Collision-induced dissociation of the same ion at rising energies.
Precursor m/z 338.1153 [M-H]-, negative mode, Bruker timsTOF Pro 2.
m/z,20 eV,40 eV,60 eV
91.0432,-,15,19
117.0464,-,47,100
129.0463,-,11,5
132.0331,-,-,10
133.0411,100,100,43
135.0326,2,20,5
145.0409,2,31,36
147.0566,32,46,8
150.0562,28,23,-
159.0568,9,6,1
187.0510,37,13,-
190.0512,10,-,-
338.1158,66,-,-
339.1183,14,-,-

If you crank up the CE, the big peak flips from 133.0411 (C7H5N2O-) to 117.0464 (C7H5N2-).
- Which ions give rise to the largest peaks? 187.0510 C10H7N2O2-, 150.0562 C8H8NO2-, 147.0566 C8H7N2O-, 145.0409 C8H5N2O-, 135.0326 C7H5NO2-, 133.0411 C7H5N2O-, 132.0331 C7H4N2O-, 129.0463 C8H5N2-
- Deduce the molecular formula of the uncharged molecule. C18H17N3O4
- Candidate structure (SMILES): COC(=O)c1cccc(NCC(=O)N2CC(=O)Nc3ccccc32)c1
